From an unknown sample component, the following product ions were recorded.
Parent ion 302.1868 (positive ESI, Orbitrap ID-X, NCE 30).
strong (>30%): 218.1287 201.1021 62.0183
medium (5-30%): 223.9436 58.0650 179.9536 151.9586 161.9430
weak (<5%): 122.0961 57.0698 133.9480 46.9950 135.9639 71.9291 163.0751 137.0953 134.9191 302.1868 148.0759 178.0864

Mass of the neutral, [M+H]+ basis: 302.1868 - 1.0073 = 301.1795 Da
We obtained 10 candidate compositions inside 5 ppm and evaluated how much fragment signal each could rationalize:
C8H25FN7O2P +1.3 ppm, 63%
C17H23N3O2 +1.6 ppm, 64%
C12H24ClN7 +4.5 ppm, 64%
C17H23N3O2 or C12H24ClN7? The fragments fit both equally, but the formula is C17H23N3O2 (+1.6 ppm, RDBE 8).
The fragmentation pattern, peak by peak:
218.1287 C12H16N3O+, loss of C5H8O
201.1021 C12H13N2O+, loss of C5H11NO
58.0650 C3H8N+, loss of C14H16N2O2
57.0698 C4H9+, loss of C13H15N3O2; butyl cation
Substructures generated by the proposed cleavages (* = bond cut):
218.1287 *NN=C(C)c1cccc(NC(=O)C2CC2)c1
201.1021 *N=C(C)c1cccc(NC(=O)C2CC2)c1
57.0698 *CCCC
Formula C17H23N3O2 - structure CCCCC(=O)NN=C(C)c1cccc(NC(=O)C2CC2)c1.
